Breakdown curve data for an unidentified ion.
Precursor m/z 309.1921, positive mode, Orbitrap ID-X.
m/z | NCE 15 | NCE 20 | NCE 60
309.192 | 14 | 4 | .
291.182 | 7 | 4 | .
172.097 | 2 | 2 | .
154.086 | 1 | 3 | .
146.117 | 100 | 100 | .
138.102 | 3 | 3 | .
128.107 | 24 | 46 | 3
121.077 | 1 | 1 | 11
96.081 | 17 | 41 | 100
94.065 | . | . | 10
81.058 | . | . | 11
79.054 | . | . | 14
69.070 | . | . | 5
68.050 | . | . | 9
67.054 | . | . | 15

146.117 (C7H16NO2+) dominates at low energy and 96.081 (C6H10N+) at high energy.
adduct: [M+H]+
fragments: 146.117 C7H16NO2+, 128.107 C7H14NO+, 121.077 C7H9N2+, 96.081 C6H10N+, 81.058 C5H7N+, 79.054 C6H7+, 67.054 C5H7+
formula: C15H24N4O3
smiles: N1(C(=O)NC2CCc3[nH]ncc3C2)CCC(O)(COC)CC1
